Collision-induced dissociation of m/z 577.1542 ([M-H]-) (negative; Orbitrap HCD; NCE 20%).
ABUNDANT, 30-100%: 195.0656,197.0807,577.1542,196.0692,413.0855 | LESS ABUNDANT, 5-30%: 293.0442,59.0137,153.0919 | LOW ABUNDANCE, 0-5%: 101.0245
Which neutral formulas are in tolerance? C15H30F4N6O11S (-2.5 ppm), C27H30O14 (-3.6 ppm), C29H29F3O7S (+5.0 ppm); 402 CHNOPSFCl formulas within 5 ppm. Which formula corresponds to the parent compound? C27H30O14. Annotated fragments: 413.0855 C21H17O9-, 293.0442 C17H9O5-, 59.0137 C2H3O2-. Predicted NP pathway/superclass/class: Shikimates and Phenylpropanoids / Flavonoids / Flavones. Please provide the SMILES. CC1OC(OC2C(c3c(O)cc4oc(-c5ccc(O)cc5)cc(=O)c4c3O)OC(CO)C(O)C2O)C(O)C(O)C1O. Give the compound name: isovitexin 2''-O-rhamnoside.
